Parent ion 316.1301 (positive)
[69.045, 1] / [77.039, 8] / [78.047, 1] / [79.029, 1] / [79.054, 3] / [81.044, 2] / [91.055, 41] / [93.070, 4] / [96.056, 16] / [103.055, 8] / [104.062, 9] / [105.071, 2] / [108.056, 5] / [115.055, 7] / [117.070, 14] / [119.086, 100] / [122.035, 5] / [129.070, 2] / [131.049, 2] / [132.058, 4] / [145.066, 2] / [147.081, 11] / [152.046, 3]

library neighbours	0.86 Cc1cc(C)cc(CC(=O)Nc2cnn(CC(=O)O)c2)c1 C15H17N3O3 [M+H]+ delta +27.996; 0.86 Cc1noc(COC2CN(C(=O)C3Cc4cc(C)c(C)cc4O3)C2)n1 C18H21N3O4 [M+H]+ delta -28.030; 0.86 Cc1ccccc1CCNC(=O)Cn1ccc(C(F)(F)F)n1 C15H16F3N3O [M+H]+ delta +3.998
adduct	[M+H]+
candidate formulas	C16H17N3O4 (+2.9 ppm), C14H22FN3S2 (-3.5 ppm), C10H18N7O3P (+6.2 ppm); 44 CHNOPSFCl formulas within 10 ppm
formula	C16H17N3O4
smiles	Cc1cc2c(cc1C)C(C(=O)Nc1ccn(CC(=O)O)n1)CO2
instrument	Bruker timsTOF Pro 2
collision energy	60 eV
ccs	178.0
